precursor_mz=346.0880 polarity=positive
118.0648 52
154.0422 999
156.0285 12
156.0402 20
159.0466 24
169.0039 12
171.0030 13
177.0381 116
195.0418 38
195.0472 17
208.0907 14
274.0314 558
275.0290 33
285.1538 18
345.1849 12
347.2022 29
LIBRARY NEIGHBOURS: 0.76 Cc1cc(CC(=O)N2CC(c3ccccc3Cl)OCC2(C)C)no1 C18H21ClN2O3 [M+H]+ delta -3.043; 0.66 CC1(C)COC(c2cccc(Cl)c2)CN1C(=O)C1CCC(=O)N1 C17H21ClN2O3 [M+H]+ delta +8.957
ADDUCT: [M+H]+
CANDIDATE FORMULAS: C15H20ClNO4S (+1.6 ppm), C16H16ClN5S (-2.2 ppm), C9H12F5N7S (+3.5 ppm), C11H19ClF2N3O3P (-3.9 ppm), C12H19F3NO3PS (+9.2 ppm); 90 CHNOPSFCl formulas within 10 ppm
FORMULA: C15H20ClNO4S
PRECURSOR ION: C15H21ClNO4S+
GROUPS: amide; sulfone; benzene ring; morpholine; aryl chloride
SMILES: CC1(C)COC(c2cccc(Cl)c2)CN1C(=O)CS(C)(=O)=O
INSTRUMENT: Bruker timsTOF Pro 2
COLLISION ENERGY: 20 eV
CCS: 249.7
